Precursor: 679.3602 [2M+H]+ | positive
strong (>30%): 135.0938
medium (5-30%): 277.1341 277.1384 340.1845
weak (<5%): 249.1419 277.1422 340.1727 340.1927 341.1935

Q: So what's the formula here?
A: C17H23F2N3O2
Q: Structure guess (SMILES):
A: C1CCC1(CNC(=O)NC(C)C(=O)NCCF)c1ccc(F)cc1
Q: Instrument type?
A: Bruker timsTOF Pro 2
Q: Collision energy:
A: 40 eV
Q: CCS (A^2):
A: 250.0
